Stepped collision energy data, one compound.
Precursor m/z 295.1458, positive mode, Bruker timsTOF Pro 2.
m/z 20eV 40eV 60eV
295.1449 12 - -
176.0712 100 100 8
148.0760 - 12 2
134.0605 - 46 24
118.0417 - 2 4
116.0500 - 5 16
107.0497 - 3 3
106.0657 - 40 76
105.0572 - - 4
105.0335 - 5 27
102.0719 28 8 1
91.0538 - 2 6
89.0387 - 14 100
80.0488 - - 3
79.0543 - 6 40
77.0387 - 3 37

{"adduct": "[M+H]+", "fragments": "148.0760 C9H10NO+, 134.0605 C8H8NO+, 116.0500 C8H6N+, 106.0657 C7H8N+, 105.0335 C7H5O+, 102.0719 C5H9FN+, 89.0387 C7H5+, 79.0543 C6H7+", "formula": "C15H19FN2O3", "smiles": "CC(=O)NCc1ccc(C(=O)N2CC(F)CC2CO)cc1"}
